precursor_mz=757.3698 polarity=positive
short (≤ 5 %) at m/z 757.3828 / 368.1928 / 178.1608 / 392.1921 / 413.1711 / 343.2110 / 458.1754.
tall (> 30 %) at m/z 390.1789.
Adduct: [2M+Na]+
Formula: C21H25N3O3
Fragments: 390.1789 C21H25N3NaO3+
Smiles: Cc1cc(C(=O)Nc2ccc3c(c2)NC(=O)CO3)c(C)n1C1CCCCC1
Name: 1-cyclohexyl-2,5-dimethyl-N-(3-oxo-3,4-dihydro-2H-1,4-benzoxazin-6-yl)-1H-pyrrole-3-carboxamide
Instrument: Bruker timsTOF Pro 2
Collision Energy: 20/40/60 eV combined
Ccs: 285.1
